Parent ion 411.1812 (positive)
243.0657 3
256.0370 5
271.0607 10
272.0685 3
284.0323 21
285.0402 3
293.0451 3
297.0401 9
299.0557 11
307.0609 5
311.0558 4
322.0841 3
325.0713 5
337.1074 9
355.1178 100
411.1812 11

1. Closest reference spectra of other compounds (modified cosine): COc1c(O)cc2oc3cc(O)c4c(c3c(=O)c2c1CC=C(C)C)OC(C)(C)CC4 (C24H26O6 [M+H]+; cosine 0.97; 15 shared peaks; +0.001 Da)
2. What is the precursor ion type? [M+H]+
3. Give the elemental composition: C24H26O6
4. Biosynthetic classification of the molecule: Shikimates and Phenylpropanoids > Xanthones
5. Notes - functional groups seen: phenol; methoxy; benzene ring; prenyl
6. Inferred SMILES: COc1c(O)cc2c(=O)c3c(O)cc(O)c(CC=C(C)C)c3oc2c1CC=C(C)C
7. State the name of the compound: Cratoxyarborenone E
8. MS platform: Orbitrap ID-X
9. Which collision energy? merged NCE 20/30/60
